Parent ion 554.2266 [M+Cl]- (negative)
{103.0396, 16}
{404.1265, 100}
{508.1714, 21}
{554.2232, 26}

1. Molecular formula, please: C25H32F3N7O2
2. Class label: Organoheterocyclic compounds > Piperidines > Phenylpiperidines
3. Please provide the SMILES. O=C(C)N1CCN(CCOc2ccc(C3CCN(C4=Nn5c(nnc5C(F)(F)F)CC4)CC3)cc2)CC1
4. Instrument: Orbitrap ID-X
5. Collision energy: 15% (normalized)
